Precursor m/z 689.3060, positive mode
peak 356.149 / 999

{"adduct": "[2M+Na]+", "formula": "C19H19N5O", "fragments": "356.149 C19H19N5NaO+", "instrument": "Bruker timsTOF Pro 2", "collision_energy": "40 eV", "ccs": "278.0"}
